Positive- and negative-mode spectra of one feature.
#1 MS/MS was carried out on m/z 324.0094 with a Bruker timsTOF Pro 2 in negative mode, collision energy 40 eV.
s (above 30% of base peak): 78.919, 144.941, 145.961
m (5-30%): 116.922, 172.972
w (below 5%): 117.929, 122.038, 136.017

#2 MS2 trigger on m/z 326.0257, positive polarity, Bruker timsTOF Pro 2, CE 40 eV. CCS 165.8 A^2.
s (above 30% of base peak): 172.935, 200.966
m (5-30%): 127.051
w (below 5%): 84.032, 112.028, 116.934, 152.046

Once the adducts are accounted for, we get 325.0167 from 324.0094 as [M-H]-; 325.0184 from 326.0257 as [M+H]+.
Question: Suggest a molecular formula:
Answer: C11H12BrN5O2
Question: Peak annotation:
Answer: from the [M-H]- precursor, 172.972 C5H6BrN2-; 144.941 C3H2BrN2-; 136.017 C5H2N3O2-; 78.919 Br-
Question: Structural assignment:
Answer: CCn1ncc(Br)c1C(=O)Nc1ncncc1OC
